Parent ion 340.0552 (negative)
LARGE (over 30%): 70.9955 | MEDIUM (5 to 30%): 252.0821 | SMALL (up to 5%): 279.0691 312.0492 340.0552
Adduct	[M-H]-
Formula	C17H12FN3O2S
Precursor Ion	C17H11FN3O2S-
Rdbe	13
Smiles	c1(C(=O)c2ccc(F)cc2)ccc(NC(=O)c2snnc2C)cc1
Instrument	Orbitrap ID-X
Collision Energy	NCE 30%
